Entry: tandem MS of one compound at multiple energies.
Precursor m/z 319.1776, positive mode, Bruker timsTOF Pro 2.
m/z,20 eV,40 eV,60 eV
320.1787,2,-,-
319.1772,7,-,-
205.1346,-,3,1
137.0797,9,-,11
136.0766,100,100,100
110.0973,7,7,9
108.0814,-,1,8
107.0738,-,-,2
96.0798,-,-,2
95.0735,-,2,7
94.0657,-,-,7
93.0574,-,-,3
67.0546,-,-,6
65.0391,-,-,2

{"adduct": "[M+H]+", "fragments": "136.0766 C8H10NO+", "formula": "C16H22N4O3", "name": "1,2,5-trimethyl-N-[(3S,4S)-4-[(1-methyl-1H-pyrazol-4-yl)oxy]oxolan-3-yl]-1H-pyrrole-3-carboxamide", "smiles": "Cc1cc(C(=O)NC2COCC2Oc2cnn(C)c2)c(C)n1C"}
